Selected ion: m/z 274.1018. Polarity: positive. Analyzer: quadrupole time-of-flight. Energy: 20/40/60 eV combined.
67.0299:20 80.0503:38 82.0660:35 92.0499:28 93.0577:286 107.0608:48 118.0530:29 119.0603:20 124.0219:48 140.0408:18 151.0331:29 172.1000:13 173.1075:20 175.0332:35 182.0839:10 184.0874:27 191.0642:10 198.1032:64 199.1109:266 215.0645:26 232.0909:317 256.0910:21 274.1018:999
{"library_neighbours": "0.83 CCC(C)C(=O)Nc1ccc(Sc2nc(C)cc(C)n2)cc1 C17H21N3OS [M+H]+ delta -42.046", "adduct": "[M+H]+", "neutral_mass": "273.0936", "formula": "C14H15N3OS", "precursor_ion": "C14H16N3OS+", "smiles": "CC(=O)Nc1ccc(Sc2nc(C)cc(C)n2)cc1"}
